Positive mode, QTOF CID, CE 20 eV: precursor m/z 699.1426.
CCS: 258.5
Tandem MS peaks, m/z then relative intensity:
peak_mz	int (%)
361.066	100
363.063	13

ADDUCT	[2M+Na]+
FORMULA	C15H18N2O3S2
